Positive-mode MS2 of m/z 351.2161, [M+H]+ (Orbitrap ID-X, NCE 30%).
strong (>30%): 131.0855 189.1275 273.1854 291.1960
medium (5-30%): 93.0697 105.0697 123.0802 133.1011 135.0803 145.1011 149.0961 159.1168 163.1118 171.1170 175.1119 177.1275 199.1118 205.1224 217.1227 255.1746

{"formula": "C20H30O5", "smiles": "CCC=CCC1=C(CCCCC(CCC(=O)O)OC(C)=O)CCC1=O", "name": "4-acetyloxy-8-(3-oxo-2-pent-2-enylcyclopenten-1-yl)octanoic acid"}
